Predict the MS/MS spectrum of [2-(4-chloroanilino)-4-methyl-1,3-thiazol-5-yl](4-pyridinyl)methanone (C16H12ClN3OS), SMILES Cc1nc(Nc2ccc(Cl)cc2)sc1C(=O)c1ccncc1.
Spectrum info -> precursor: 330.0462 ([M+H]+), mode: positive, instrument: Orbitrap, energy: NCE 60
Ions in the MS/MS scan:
Strong, >30%	294.0696, 165.0479, 153.0211, 132.0680, 124.0213, 106.0286, 80.0493, 78.0336
